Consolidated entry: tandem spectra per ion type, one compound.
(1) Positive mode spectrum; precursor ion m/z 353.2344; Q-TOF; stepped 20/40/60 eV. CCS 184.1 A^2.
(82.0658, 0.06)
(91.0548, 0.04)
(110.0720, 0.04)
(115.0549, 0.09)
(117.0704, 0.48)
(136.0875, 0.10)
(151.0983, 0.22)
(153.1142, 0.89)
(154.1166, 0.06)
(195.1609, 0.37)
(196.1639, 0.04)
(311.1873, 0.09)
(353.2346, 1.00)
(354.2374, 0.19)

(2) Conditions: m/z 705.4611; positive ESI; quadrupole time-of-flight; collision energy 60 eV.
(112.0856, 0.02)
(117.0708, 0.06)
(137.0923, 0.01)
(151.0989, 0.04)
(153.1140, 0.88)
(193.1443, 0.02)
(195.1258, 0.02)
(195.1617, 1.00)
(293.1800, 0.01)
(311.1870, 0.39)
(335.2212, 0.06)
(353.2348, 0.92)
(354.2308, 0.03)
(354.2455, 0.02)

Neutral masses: 352.2271 from 353.2344 as [M+H]+, 352.2269 from 705.4611 as [2M+H]+.
- Best-fit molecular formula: C21H28N4O
- Major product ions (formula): from the [2M+H]+ precursor, 353.2348 C21H29N4O+, 335.2212 C21H27N4+, 311.1870 C18H23N4O+, 195.1617 C10H19N4+, 153.1140 C7H13N4+
- What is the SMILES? CC(C)n1cnnc1C1CCN(C(=O)CC2CCc3ccccc32)CC1
